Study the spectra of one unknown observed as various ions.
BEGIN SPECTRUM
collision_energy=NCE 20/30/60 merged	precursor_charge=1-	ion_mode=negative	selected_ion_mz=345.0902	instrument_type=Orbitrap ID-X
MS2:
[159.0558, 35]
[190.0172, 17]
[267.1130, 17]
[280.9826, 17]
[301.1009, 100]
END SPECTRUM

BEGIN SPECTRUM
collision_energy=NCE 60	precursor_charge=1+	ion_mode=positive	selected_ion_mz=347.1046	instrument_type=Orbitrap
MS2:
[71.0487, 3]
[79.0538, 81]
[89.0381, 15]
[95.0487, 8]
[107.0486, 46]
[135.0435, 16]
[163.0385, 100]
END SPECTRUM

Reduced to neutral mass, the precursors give 346.0975 from 345.0902 as [M-H]-; 346.0973 from 347.1046 as [M+H]+.
{"formula": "C17H18N2O4S", "fragments": "from the [M-H]- precursor, 301.1009 C16H17N2O2S-", "smiles": "O=C(O)Cc1cccc(C(=O)Nc2ncc(CC3CCCO3)s2)c1"}
